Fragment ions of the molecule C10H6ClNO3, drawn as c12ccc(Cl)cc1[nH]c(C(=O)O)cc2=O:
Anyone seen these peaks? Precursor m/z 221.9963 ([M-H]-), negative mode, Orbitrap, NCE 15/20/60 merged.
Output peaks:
221.9955 24 C10H5ClNO3-
178.0060 100 C9H5ClNO-
142.0294 24 C9H4NO-
114.0345 4 C8H4N-
